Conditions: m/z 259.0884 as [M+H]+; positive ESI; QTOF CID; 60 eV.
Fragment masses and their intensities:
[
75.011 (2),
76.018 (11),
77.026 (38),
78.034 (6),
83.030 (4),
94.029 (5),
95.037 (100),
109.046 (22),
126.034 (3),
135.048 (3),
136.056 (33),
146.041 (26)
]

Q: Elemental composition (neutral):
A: C14H11FN2O2
Q: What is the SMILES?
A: O=C(c1cc[nH]c(=O)c1)N1CCc2ccc(F)cc21
